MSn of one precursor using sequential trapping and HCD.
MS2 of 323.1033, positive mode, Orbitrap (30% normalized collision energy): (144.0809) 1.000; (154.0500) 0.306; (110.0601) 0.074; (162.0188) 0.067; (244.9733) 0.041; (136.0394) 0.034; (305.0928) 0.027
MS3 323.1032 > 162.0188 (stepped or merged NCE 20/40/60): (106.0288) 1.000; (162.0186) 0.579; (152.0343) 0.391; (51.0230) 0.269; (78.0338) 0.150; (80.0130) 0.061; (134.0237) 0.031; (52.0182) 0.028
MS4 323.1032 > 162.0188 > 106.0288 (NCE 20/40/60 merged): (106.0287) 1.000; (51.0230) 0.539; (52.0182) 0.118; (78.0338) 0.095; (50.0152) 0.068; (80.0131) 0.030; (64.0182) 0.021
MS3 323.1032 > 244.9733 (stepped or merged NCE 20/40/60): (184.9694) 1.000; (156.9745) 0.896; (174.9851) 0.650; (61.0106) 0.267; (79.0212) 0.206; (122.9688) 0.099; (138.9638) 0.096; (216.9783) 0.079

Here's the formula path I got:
C18H15N2O4+ -(C10H11NO)-> C8H4NO3+ -(C2O2)-> C6H4NO+
1. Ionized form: [M+H]+
2. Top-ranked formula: C18H14N2O4
3. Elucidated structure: O=C(Nc1cc(O)cc(C(=O)O)c1)Nc1ccc2ccccc2c1
4. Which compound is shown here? FzM1.8
